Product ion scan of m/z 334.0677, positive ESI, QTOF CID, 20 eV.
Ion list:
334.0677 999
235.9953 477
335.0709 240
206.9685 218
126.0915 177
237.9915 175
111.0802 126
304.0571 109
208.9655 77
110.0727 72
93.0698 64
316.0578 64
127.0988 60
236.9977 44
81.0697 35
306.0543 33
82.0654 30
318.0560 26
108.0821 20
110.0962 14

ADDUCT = [M+H]+
FORMULA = C14H17ClFNO3S
SMILES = Cc1cc(S(=O)(=O)N2CCC3(CCOC3)C2)c(Cl)cc1F
